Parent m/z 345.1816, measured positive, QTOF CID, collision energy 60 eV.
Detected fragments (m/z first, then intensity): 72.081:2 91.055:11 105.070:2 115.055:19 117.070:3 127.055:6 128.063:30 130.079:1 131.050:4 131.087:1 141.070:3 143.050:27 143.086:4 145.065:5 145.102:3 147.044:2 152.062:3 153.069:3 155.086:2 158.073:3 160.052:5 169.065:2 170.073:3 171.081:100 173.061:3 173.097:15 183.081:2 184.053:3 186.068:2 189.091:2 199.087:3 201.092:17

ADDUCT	[M+H]+
FORMULA	C19H24N2O4
SMILES	CCCNC(=O)CNC(=O)COc1ccc2oc3c(c2c1)CCCC3
